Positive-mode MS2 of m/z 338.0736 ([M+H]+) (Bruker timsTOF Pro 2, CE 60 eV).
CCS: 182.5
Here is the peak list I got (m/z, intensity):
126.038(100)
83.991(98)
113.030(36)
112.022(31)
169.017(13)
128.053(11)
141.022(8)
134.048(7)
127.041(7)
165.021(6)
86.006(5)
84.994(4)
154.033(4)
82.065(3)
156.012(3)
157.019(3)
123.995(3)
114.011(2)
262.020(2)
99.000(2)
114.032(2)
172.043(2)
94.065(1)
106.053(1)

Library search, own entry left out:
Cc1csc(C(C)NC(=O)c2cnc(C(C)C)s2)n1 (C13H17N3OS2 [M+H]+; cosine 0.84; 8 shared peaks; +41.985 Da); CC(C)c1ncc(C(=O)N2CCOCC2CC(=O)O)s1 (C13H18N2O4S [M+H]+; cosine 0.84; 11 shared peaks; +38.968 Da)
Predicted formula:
C15H16ClN3O2S
How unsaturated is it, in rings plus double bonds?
9
Output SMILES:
CC(C)c1ncc(C(=O)Nc2cc(Cl)ccc2NC(C)=O)s1
